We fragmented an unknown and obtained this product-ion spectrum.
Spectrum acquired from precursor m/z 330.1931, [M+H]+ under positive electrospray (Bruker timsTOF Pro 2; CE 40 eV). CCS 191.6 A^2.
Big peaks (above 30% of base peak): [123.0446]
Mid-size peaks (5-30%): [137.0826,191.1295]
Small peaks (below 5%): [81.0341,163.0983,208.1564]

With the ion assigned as [M+H]+, the free molecule has mass 330.1931 - 1.0073 = 329.1858.
Taking C17H23N5O2 from the 26 candidates at 10 ppm (+2.0 ppm error, RDBE 9).
Assign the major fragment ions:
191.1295 C10H15N4+, loss of C7H9NO2
163.0983 C8H11N4+, loss of C9H13NO2
137.0826 C6H9N4+, loss of C11H15NO2
123.0446 C7H7O2+, loss of C10H17N5
81.0341 C5H5O+, loss of C12H19N5O
These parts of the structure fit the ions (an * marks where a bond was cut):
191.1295 *C1CCN(c2cc(NC)ncn2)CC1
123.0446 *C(=O)c1cc(C)oc1C
What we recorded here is 2,5-dimethyl-N-{1-[6-(methylamino)pyrimidin-4-yl]piperidin-4-yl}furan-3-carboxamide, with formula C17H23N5O2 and SMILES CNc1cc(N2CCC(NC(=O)c3cc(C)oc3C)CC2)ncn1.
